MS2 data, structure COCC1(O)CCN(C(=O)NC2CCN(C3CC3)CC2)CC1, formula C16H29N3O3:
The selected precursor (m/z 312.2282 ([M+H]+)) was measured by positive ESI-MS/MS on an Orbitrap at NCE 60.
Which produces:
96.0804 | 1000 [C6H10N+]
124.1118 | 551 [C8H14N+]
167.1178 | 441 [C9H15N2O+]
70.0648 | 186 [C4H8N+]
55.0540 | 178 [C4H7+]
67.0539 | 156 [C5H7+]
79.0539 | 139 [C6H7+]
81.0570 | 116 [C5H7N+]
68.0492 | 109 [C4H6N+]
82.0647 | 103 [C5H8N+]
122.0962 | 90 [C8H12N+]
125.0707 | 86 [C6H9N2O+]
94.0648 | 71 [C6H8N+]
56.0492 | 65 [C3H6N+]
69.0695 | 61 [C5H9+]
